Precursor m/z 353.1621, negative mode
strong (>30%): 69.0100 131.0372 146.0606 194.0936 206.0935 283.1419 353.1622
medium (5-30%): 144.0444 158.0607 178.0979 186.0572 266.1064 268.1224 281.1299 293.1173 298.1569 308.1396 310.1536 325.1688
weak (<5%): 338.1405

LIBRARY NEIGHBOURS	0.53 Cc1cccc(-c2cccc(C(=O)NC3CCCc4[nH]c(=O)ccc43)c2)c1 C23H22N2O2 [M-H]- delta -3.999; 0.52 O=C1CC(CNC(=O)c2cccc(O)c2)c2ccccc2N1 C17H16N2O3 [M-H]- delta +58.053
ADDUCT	[M-H]-
NEUTRAL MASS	354.1692
CANDIDATE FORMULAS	C19H22N4O3 (+0.5 ppm), C12H28ClN6O2P (-1.7 ppm), C16H26ClF3N2O (+2.3 ppm), C16H29ClF2N2S (-4.0 ppm), C15H28ClFN2O4 (-7.9 ppm); 53 CHNOPSFCl formulas within 10 ppm
FORMULA	C19H22N4O3
FRAGMENTS	325.1688 C18H21N4O2-; 308.1396 C18H18N3O2-; 268.1224 C16H16N2O2-; 206.0935 C10H12N3O2-; 194.0936 C9H12N3O2-; 146.0606 C9H8NO-; 144.0444 C9H6NO-; 69.0100 C2HN2O-
GROUPS	amide, methoxy, benzene ring, indole
SMILES	COc1ccc2[nH]cc(CC(=O)N3CCCCCC3c3ncon3)c2c1
INSTRUMENT	Bruker timsTOF Pro 2
COLLISION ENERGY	stepped 20/40/60 eV
CCS	181.5
